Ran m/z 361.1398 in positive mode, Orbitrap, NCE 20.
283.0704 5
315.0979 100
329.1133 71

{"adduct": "[M+H]+", "formula": "C18H20N2O6", "fragments": "329.1133 C17H17N2O5+; 315.0979 C16H15N2O5+; 283.0704 C15H11N2O4+", "smiles": "CCOC(=O)C1=C(C)NC(C)=C(C(=O)OC)C1c1cccc([N+](=O)[O-])c1", "name": "nitrendipine"}
